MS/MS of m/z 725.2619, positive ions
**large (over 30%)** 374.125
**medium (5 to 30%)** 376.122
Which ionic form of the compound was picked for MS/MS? [2M+Na]+
Molecular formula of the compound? C17H22ClN3O3
Q: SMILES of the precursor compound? COc1cc(Cl)ccc1CNC(=O)N1CC(NC(=O)C2CCC2)C1
Instrument: Bruker timsTOF Pro 2
Collision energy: 20/40/60 eV combined
Collision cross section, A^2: 251.5
